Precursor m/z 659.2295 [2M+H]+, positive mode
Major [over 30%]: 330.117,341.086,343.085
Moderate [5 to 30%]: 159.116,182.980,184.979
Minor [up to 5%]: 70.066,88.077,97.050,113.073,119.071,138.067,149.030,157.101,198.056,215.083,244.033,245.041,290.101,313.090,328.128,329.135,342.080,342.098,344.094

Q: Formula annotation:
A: C13H14F3N5O2
Q: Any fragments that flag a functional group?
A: 70.066 = pyrrolinium (proline/pyrrolidine immonium)
Q: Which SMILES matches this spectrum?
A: FC(F)(F)c1ccn(Cc2cc(C(=O)N3CCC(N)C3)no2)n1
Q: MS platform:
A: Bruker timsTOF Pro 2
Q: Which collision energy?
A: stepped 20/40/60 eV
Q: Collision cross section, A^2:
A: 227.1
